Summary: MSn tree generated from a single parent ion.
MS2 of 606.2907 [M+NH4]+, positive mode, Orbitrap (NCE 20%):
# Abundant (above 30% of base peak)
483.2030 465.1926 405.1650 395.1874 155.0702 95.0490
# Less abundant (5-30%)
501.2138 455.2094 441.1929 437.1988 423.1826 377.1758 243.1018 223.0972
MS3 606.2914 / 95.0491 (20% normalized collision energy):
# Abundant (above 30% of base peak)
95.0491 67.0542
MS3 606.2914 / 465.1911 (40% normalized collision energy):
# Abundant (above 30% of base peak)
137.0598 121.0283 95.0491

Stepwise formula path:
C31H44NO11+, minus C25H37NO10 gives C6H7O+
C31H44NO11+, minus C4H15NO4 gives C27H29O7+
Deduce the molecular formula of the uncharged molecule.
C31H40O11
What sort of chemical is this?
Prenol lipids / Triterpenoids
Which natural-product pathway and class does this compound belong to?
Terpenoids / Triterpenoids / Limonoids
Proposed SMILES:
C12(C)C(=O)C(O)(C(OC(=O)C(C)C)C(C)(C)C1C(O)C(=O)OC)C1OC13C1CC(=O)OC(c4ccoc4)C1(C)CCC23
Producer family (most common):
Meliaceae
